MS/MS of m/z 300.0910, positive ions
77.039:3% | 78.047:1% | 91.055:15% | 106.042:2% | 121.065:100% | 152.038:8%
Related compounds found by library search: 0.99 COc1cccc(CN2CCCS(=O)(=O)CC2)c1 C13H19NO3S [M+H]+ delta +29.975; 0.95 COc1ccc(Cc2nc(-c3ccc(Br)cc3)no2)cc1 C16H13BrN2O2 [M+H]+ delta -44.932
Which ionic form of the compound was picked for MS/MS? [M+H]+
exact_mass_neutral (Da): 299.0827
Formula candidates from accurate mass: C8H12F3N5O4 (-1.4 ppm), C9H13F4N5S (+3.2 ppm), C13H17NO5S (+3.3 ppm); 35 CHNOPSFCl formulas within 10 ppm
Give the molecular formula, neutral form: C13H17NO5S
Formula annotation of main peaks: 152.038 C4H10NO3S+, 121.065 C8H9O+, 91.055 C7H7+
Predicted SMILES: COc1cccc(CC(=O)NC2CS(=O)(=O)CC2O)c1
MS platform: Bruker timsTOF Pro 2
CE: 40 eV
CCS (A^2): 169.7
